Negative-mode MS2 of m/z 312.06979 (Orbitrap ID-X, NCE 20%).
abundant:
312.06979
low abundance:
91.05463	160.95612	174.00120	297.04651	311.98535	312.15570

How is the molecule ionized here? [M-H]-. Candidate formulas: C17H15NO3S (-0.6 ppm), C8H17FN5O3PS (-1.0 ppm), C12H16ClN5OS (+2.1 ppm), C10H21ClN3O2PS (-3.2 ppm), C10H12FN7O2S (+4.3 ppm); 27 CHNOPSFCl formulas within 5 ppm. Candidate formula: C17H15NO3S. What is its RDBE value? 11. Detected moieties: amide, methoxy, benzene ring, thiophene. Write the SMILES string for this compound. c12ccc(NC(=O)c3cc(OC)cc(OC)c3)cc1ccs2.
